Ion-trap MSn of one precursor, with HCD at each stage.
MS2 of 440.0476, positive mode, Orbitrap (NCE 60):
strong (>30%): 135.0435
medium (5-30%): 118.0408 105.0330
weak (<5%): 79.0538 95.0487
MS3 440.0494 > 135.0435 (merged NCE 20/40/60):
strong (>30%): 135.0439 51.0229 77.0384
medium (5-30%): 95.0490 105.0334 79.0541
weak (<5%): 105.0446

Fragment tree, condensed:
C22H19BrNO4+ -(C14H12BrNO2)-> C8H7O2+
1. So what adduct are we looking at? [M+H]+
2. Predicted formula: C22H18BrNO4
3. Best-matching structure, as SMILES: O=C(NCc1ccc2c(c1)OCO2)c1ccc(COc2ccc(Br)cc2)cc1
